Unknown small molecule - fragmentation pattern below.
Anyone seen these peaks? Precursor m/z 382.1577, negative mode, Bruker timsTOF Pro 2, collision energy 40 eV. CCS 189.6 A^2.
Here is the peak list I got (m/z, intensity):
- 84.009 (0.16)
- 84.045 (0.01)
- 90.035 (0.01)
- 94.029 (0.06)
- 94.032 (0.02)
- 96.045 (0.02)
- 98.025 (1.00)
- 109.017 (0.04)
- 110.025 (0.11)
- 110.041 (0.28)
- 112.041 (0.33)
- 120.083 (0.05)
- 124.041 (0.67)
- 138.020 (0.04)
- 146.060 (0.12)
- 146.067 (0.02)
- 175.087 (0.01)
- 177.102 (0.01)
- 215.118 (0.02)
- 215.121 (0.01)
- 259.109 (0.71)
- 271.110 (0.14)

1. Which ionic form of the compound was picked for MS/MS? [M-H]-
2. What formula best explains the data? C21H22FN3O3
3. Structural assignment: Cc1cccc(NC(=O)CNC(=O)C2CC(=O)N(c3ccccc3F)C2)c1C
